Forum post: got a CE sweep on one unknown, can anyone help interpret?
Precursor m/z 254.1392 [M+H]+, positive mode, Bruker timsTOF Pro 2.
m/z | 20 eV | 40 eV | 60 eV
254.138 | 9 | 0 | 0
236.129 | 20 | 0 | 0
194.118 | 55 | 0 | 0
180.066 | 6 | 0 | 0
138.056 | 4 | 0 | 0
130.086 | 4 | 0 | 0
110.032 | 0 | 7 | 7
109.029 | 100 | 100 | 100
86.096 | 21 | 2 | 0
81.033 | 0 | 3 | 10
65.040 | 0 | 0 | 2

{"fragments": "236.129 C13H18NO3+; 194.118 C11H16NO2+; 109.029 C6H5O2+; 86.096 C5H12N+; 81.033 C5H5O+", "formula": "C13H19NO4", "smiles": "Cc1ccoc1C(=O)N(CCC(=O)O)CC(C)C", "name": "3-[1-(3-methylfuran-2-yl)-N-(2-methylpropyl)formamido]propanoic acid"}
